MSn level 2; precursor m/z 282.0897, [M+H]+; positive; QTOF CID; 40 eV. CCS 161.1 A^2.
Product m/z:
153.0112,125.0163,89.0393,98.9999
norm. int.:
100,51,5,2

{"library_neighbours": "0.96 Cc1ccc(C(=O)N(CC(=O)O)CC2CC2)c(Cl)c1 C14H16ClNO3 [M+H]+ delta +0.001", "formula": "C14H16ClNO3", "rdbe": "7", "smiles": "Cc1cc(Cl)ccc1C(=O)N1CCCC1CC(=O)O", "name": "2-[1-(4-chloro-2-methylbenzoyl)pyrrolidin-2-yl]acetic acid"}
